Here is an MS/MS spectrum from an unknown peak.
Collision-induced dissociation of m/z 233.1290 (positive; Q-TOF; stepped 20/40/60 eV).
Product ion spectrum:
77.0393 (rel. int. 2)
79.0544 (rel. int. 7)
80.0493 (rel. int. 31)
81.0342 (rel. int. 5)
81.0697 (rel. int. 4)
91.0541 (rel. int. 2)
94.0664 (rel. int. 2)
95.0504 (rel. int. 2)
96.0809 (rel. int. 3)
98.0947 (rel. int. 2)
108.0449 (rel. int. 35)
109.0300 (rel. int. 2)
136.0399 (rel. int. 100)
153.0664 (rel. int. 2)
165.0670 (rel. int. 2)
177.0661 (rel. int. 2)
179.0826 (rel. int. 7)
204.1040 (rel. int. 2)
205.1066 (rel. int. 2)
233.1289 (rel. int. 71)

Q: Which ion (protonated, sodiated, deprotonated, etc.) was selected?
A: [M+H-CH3OH]+
Q: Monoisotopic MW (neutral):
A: 264.1474
Q: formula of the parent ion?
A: C13H17N2O2+
Q: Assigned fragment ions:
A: 136.0399 C7H6NO2+, 108.0449 C6H6NO+, 80.0493 C5H6N+
Q: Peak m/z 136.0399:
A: C7H6NO2+
Q: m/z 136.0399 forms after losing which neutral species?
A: C6H11N
Q: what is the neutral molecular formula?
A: C14H20N2O3
Q: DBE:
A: 6
Q: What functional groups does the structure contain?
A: amide, methoxy
Q: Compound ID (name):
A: 1-(4-cyclopropyl-1,3-oxazole-5-carbonyl)-4-methoxyazepane
Q: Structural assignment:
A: COC1CCCN(C(=O)c2ocnc2C2CC2)CC1
